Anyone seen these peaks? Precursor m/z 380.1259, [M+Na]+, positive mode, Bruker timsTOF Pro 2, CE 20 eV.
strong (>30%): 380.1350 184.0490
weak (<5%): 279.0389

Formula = C18H20ClN5O
Fragments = 184.0490 C8H7N3NaO+
Groups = aniline nitrogen, urea, benzene ring, piperazine, aryl chloride
Smiles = C(=O)(Nc1ccc(C2CC2)nn1)N1CCN(c2ccccc2Cl)CC1
